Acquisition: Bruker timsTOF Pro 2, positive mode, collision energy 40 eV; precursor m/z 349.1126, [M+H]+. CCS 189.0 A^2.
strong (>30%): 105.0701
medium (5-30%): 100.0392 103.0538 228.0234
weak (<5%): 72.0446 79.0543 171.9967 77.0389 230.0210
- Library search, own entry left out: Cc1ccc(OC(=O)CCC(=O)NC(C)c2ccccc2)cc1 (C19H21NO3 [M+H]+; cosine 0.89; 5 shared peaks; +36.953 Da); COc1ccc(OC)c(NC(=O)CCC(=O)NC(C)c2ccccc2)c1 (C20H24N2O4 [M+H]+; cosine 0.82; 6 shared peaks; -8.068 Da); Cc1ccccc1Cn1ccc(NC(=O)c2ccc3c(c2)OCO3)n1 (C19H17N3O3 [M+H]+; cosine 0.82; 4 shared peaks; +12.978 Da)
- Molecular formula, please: C18H18ClFN2O2
- Annotated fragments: 171.9967 C7H4ClFNO+, 105.0701 C8H9+, 103.0538 C8H7+, 100.0392 C4H6NO2+, 79.0543 C6H7+, 77.0389 C6H5+, 72.0446 C3H6NO+
- What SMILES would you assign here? CC(NC(=O)CCC(=O)Nc1cccc(Cl)c1F)c1ccccc1
